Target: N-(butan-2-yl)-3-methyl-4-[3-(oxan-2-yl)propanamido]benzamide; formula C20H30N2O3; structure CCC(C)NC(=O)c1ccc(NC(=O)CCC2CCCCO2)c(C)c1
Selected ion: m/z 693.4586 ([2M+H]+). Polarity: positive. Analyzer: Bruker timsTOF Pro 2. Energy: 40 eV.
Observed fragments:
97.0651 : 2 C6H9O+; 123.0804 : 8 C8H11O+; 141.0915 : 59 C8H13O2+; 207.1497 : 100 C12H19N2O+; 347.2332 : 96 C20H31N2O3+
Collision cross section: 274.4
